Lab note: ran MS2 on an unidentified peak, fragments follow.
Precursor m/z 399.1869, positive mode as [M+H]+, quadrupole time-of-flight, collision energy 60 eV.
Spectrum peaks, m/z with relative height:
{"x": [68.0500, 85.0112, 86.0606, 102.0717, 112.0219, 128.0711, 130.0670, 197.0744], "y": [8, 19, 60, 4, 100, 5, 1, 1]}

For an [M+H]+ ion, the uncharged species has mass 399.1869 - 1.0073 = 398.1796 Da.
Entry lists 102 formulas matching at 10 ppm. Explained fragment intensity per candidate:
C11H27FN10OS2 +0.4 ppm, 100%
C13H22F4N8O2 -1.4 ppm, 100%
C18H27FN4O3S +2.1 ppm, 100%
C23H24F2N2O2 -2.4 ppm, 100%
Coverage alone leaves C18H27FN4O3S and C13H22F4N8O2 tied. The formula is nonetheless C18H27FN4O3S (+2.1 ppm, RDBE 7).
With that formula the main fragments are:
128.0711 C6H10NO2+, loss of C12H18FN3OS
112.0219 C5H6NS+, loss of C13H22FN3O3
102.0717 C5H9FN+, loss of C13H19N3O3S
86.0606 C4H8NO+, loss of C14H20FN3O2S
68.0500 C4H6N+, loss of C14H22FN3O3S
Structural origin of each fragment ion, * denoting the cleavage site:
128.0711 *C1CC(O)CN1C(C)=O
112.0219 *Cc1scnc1C
86.0606 *C1CC(O)CN1*
What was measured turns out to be CC(=O)N1CC(O)CC1C(=O)N(C)CC1CC(F)CN1Cc1scnc1C, i.e. C18H27FN4O3S.
